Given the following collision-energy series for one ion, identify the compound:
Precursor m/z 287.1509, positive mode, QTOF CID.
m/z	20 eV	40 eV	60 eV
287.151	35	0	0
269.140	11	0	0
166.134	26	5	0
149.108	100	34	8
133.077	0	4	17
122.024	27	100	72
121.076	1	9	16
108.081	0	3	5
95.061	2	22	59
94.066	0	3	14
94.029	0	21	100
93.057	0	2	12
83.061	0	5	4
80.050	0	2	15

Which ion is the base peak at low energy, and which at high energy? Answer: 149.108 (C9H13N2+) and 94.029 (C5H4NO+), respectively.
- Selected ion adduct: [M+H]+
- Give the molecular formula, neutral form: C15H18N4O2
- Structural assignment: Cn1nccc1C1CCCCN1C(=O)c1ccc[nH]c1=O
